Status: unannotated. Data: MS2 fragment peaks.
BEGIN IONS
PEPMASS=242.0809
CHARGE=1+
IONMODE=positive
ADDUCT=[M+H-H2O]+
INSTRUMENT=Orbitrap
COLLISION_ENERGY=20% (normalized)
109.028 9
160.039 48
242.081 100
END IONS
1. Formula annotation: C14H13NO4
2. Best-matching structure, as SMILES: Cc1cccc(C(=O)O)c1NC(=O)c1ccoc1C
